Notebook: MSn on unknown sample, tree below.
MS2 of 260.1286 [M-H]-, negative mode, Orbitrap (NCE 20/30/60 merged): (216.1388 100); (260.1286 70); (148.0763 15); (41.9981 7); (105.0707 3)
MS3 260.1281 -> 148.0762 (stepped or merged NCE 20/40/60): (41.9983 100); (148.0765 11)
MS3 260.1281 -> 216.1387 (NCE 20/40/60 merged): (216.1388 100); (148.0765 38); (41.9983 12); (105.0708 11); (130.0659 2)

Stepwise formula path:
C15H18NO3- -(C6H8O2)-> C9H10NO-
C15H18NO3- -(CO2)-> C14H18NO-
What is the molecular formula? C15H19NO3. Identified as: 1-(3,5-dimethylbenzoyl)piperidine-3-carboxylic acid. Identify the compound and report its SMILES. Cc1cc(C)cc(C(=O)N2CCCC(C(=O)O)C2)c1.
